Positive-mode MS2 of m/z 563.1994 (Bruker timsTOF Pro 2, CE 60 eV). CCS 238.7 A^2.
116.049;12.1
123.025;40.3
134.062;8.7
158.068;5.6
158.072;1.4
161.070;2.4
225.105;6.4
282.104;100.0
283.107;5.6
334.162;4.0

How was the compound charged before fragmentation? [2M+H]+. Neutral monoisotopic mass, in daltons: 281.0964. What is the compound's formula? C16H12FN3O. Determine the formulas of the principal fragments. 282.104 C16H13FN3O+. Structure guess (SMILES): O=C(Nc1ccc(-c2cc[nH]n2)cc1)c1cccc(F)c1. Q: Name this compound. 3-fluoro-N-[4-(1H-pyrazol-3-yl)phenyl]benzamide.
